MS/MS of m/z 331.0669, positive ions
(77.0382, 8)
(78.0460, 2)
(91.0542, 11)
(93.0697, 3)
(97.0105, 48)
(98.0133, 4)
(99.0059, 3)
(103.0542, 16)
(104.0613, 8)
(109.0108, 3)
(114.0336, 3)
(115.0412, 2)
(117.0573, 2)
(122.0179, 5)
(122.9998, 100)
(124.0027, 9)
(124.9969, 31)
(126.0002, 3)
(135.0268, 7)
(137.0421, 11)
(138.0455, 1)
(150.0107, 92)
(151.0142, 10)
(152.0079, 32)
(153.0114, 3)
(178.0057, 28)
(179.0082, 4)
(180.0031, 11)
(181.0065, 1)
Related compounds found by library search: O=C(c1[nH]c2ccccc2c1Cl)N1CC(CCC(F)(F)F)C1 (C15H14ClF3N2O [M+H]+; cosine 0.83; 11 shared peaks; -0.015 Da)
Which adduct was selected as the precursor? [M+H]+
What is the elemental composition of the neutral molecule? C17H15ClN2OS
Molecular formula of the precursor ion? C17H16ClN2OS+
Identify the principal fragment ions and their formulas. 178.0057 C9H5ClNO+; 150.0107 C8H5ClN+; 97.0105 C5H5S+
Sum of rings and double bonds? 11
Groups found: amide, benzene ring, indole, thiophene, aryl chloride
Putative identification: 3-chloro-2-{3-[(thiophen-3-yl)methyl]azetidine-1-carbonyl}-1H-indole
Proposed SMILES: O=C(c1[nH]c2ccccc2c1Cl)N1CC(Cc2ccsc2)C1
MS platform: Bruker timsTOF Pro 2
CE: 60 eV
Collision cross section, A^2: 172.2
